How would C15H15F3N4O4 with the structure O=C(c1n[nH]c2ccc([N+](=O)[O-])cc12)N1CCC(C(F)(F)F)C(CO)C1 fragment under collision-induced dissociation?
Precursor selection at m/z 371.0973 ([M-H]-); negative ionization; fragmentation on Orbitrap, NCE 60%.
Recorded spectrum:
large: [162.0302,132.0324]
medium: [351.0901,333.0811,321.0811,301.0733]
small: [161.0231]
